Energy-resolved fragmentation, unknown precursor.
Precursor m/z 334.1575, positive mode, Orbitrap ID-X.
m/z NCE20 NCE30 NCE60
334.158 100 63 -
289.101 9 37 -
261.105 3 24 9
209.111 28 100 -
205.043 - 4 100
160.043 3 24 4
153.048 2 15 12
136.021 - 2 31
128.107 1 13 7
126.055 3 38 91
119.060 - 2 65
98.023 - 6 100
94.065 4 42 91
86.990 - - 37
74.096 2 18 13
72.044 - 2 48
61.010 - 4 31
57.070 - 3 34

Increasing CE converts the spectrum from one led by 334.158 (C17H24N3O2S+) to one led by 98.023 (C4H4NO2+).
- What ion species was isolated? [M+H]+
- What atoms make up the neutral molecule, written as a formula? C17H23N3O2S
- Structure, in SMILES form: CCCCN1C(=O)C(CC(=O)NCC)SC1=Nc1ccccc1
